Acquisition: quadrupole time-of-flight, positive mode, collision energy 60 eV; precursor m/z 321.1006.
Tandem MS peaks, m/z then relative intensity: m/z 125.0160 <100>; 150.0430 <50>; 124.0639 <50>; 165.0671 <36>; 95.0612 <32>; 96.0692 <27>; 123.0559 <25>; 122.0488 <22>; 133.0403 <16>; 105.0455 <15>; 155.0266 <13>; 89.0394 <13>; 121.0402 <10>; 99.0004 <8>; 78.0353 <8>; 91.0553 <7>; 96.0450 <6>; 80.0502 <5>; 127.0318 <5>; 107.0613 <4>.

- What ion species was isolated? [M+H]+
- Annotated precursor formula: C16H18ClN2O3+
- Composition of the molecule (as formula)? C16H17ClN2O3
- Proposed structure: COc1ccc(NC(=O)Cc2c(Cl)cccc2OC)c(C)n1
